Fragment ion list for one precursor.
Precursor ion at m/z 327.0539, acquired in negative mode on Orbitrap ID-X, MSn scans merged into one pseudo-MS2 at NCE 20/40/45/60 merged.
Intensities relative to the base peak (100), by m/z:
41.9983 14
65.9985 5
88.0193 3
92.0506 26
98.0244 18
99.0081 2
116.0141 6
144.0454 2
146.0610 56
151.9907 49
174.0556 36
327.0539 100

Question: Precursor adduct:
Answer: [M-H]-
Question: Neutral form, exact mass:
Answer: 328.0615
Question: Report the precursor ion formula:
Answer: C17H12ClN2O3-
Question: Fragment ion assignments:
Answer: 174.0556 C10H8NO2-; 151.9907 C7H3ClNO-; 146.0610 C9H8NO-; 98.0244 C4H4NO2-; 92.0506 C6H6N-
Question: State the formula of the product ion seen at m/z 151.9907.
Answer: C7H3ClNO-
Question: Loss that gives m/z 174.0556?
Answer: C7H4ClNO
Question: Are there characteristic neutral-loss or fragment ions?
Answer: 41.9983 = cyanate
Question: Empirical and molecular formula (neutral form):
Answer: C17H13ClN2O3
Question: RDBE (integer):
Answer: 12
Question: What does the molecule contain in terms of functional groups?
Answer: amide, imide, benzene ring, aryl chloride
Question: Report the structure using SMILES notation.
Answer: O=C(Nc1ccc(Cl)cc1)c1ccc(N2C(=O)CCC2=O)cc1
